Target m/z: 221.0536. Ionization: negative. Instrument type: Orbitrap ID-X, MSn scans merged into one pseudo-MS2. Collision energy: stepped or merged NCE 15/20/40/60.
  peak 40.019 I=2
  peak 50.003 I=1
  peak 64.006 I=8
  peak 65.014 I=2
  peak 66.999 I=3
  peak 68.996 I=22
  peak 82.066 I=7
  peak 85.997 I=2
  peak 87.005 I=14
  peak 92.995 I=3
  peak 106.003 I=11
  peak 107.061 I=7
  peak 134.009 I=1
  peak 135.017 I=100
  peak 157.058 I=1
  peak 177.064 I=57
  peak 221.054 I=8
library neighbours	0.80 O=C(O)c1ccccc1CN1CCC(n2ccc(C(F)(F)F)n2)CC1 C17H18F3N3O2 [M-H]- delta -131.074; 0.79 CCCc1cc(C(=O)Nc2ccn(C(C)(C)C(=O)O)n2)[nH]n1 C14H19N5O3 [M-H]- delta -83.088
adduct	[M-H]-
candidate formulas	C6H14N4OS2 (-0.1 ppm), C13H12ClF (-1.3 ppm), C11H8F2N2O (+1.8 ppm), C8H9F3N2O2 (-3.3 ppm)
formula	C8H9F3N2O2
name	1-(propan-2-yl)-5-(trifluoromethyl)-1H-pyrazole-4-carboxylic acid
smiles	CC(C)n1ncc(C(=O)O)c1C(F)(F)F
